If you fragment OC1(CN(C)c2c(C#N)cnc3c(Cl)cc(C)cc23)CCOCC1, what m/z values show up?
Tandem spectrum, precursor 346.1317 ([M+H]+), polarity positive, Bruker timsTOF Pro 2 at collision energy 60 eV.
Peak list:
169.0769 55 = C11H9N2+; 190.0306 51; 196.0877 36 = C12H10N3+; 205.0535 74 = C11H10ClN2+; 217.0414 88; 230.0490 50 = C12H9ClN3+; 231.0557 35; 232.0645 100 = C12H11ClN3+
CCS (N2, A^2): 180.5
